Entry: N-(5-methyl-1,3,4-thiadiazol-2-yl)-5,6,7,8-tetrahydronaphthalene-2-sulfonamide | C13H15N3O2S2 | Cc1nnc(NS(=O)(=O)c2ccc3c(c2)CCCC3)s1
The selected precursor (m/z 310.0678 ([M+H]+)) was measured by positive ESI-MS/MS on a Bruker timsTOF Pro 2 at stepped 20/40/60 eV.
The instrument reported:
m/z: 91.055; Int: 67
m/z: 115.055; Int: 14
m/z: 116.062; Int: 23
m/z: 129.070; Int: 14
m/z: 131.086; Int: 70
m/z: 195.048; Int: 32
m/z: 310.068; Int: 100
